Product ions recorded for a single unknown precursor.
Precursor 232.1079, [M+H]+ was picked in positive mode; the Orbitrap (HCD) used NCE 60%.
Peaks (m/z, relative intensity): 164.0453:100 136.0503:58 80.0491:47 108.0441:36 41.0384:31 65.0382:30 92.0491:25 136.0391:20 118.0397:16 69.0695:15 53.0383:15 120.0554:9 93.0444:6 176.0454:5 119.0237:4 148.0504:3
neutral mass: 231.1008
precursor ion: C12H14N3O2+
fragments: 176.0454 C8H6N3O2+, 164.0453 C7H6N3O2+, 136.0503 C6H6N3O+, 120.0554 C6H6N3+, 118.0397 C6H4N3+, 69.0695 C5H9+, 53.0383 C4H5+, 41.0384 C3H5+
formula: C12H13N3O2
groups: carboxylic acid; pyridine; pyrazole
smiles: CC(C1CC1)n1ncc2cc(C(=O)O)cnc21
name: 1-(1-cyclopropylethyl)-1H-pyrazolo[3,4-b]pyridine-5-carboxylic acid
